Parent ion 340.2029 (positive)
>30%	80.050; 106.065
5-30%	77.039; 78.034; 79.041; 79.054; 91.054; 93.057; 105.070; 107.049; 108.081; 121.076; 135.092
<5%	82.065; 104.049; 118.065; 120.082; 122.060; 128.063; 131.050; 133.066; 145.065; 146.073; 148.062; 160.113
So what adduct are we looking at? [M+H]+. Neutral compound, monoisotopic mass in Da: 339.1947. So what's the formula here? C20H25N3O2. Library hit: 3-{[2-(cyclopropylmethoxy)phenyl]methyl}-1-methyl-1-[1-(pyridin-3-yl)ethyl]urea. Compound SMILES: CC(c1cccnc1)N(C)C(=O)NCc1ccccc1OCC1CC1. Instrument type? Bruker timsTOF Pro 2. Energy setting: 60 eV. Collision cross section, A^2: 178.9.
